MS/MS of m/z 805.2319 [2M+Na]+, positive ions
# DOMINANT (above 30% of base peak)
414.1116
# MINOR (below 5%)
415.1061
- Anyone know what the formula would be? C18H21N3O5S
- MS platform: Bruker timsTOF Pro 2
- Which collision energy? 40 eV
- Collision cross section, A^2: 286.6
